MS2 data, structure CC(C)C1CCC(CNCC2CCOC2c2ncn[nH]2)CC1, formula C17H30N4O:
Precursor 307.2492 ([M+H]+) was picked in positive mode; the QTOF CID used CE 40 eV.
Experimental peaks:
strong [over 30%] at m/z 152.083 [C7H10N3O+], 175.099 [C9H11N4+].
medium [5 to 30%] at m/z 83.049 [C5H7O+], 98.035 [C3H4N3O+], 119.061 [C7H7N2+], 122.072 [C6H8N3+], 124.088 [C6H10N3+], 134.072 [C7H8N3+], 137.024, 168.175 [C11H22N+].
weak [up to 5%] at m/z 81.070 [C6H9+], 82.040 [C3H4N3+], 83.086 [C6H11+], 95.086 [C7H11+], 96.019 [C3H2N3O+], 107.061 [C6H7N2+], 140.082 [C6H10N3O+], 307.249 [C17H31N4O+].
